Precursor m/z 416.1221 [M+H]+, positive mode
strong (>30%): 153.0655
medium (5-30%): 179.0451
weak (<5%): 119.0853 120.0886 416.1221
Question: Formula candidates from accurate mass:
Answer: C21H16F3N3O3 (+1.1 ppm), C16H19F6N3OS (-1.2 ppm), C21H19F2N3O2S (-4.3 ppm), C14H22ClN9S2 (+4.8 ppm); 97 CHNOPSFCl formulas within 5 ppm
Question: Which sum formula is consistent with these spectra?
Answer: C21H16F3N3O3
Question: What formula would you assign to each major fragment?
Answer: 179.0451 C8H7N2O3+, 153.0655 C7H9N2O2+
Question: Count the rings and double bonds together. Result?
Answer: 14
Question: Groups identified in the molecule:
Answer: amide; imide; methoxy; urea; benzene ring; pyridine; trifluoromethyl
Question: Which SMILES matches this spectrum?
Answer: COc1ccncc1C(=O)NC(=O)Nc1ccc(-c2ccccc2)c(C(F)(F)F)c1
Question: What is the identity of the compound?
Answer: S1P1 Agonist III
Question: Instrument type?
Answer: Orbitrap ID-X
Question: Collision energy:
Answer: 20% (normalized)
